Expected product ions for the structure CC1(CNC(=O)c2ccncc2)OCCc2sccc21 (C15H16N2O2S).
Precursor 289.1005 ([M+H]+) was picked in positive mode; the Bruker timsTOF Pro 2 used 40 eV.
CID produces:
**large [> 30 %]** 153.038 [C8H9OS+]
**medium [5–30 %]** 79.042 [C5H5N+], 137.071 [C7H9N2O+], 123.056 [C6H7N2O+], 149.043 [C9H9S+], 106.029 [C6H4NO+]
**small [≤ 5 %]** 107.036 [C6H5NO+], 96.045 [C5H6NO+], 135.026 [C8H7S+], 78.034 [C5H4N+], 150.039 [C8H8NS+]
